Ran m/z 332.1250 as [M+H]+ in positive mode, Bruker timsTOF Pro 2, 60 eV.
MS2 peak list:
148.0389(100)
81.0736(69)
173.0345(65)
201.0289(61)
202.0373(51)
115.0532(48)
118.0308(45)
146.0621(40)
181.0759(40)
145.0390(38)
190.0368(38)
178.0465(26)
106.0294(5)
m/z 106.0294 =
C6H4NO+
Composition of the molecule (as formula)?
C16H17N3O5
Groups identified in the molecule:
ester, amide, methoxy, benzene ring
Compound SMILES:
COC(=O)c1cccc(OCc2noc(C3(C(N)=O)CCC3)n2)c1
